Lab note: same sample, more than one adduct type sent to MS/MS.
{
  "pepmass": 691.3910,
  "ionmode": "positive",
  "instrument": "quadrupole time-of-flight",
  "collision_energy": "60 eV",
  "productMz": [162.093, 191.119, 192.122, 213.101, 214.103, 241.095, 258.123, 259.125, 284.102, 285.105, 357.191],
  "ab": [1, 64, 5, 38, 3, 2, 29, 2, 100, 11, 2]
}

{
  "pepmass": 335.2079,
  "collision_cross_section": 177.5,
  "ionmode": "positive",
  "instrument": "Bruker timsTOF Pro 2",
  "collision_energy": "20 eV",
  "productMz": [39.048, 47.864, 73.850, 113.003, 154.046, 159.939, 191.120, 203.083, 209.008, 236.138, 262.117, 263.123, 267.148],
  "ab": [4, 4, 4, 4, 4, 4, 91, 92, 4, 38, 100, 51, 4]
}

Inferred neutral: 334.2009 from 691.3910 as [2M+Na]+, 334.2006 from 335.2079 as [M+H]+
- Assigned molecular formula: C17H26N4O3
- Which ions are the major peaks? from the [M+H]+ precursor, 203.083 C11H11N2O2+, 191.120 C11H15N2O+
- Structural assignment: Cc1cccc(N(CCC(N)=O)CC(=O)NC(=O)NC(C)(C)C)c1
